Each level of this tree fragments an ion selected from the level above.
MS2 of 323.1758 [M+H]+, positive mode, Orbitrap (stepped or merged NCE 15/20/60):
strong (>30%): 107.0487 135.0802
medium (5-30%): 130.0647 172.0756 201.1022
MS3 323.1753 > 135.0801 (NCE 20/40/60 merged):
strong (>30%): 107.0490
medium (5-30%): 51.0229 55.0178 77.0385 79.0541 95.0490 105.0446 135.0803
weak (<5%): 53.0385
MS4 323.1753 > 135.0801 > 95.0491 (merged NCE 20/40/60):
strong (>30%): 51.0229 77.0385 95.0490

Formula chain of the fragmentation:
C20H23N2O2+ -(C11H12N2O)-> C9H11O+ -(C3H4)-> C6H7O+
FORMULA	C20H22N2O2
SMILES	CCOc1ccc(CNC(=O)CCc2cccc3[nH]ccc23)cc1
NAME	N-[(4-ETHOXYPHENYL)METHYL]-3-(1H-INDOL-4-YL)PROPANAMIDE
